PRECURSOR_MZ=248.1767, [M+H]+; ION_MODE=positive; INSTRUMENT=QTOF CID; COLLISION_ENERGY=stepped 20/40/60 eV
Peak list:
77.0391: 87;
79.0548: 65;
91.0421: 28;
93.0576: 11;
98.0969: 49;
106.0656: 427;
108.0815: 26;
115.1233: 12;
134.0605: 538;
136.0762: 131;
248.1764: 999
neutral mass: 247.1685
precursor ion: C14H22N3O+
fragments: 136.0762 C8H10NO+; 134.0605 C8H8NO+; 106.0656 C7H8N+; 98.0969 C6H12N+; 79.0548 C6H7+; 77.0391 C6H5+
formula: C14H21N3O
rdbe: 6
groups: amide, primary amine, pyridine, piperidine
smiles: C1CC(CN)CCN1C(=O)c1ccc(C)nc1C
name: 1-[1-(2,6-dimethylpyridine-3-carbonyl)piperidin-4-yl]methanamine
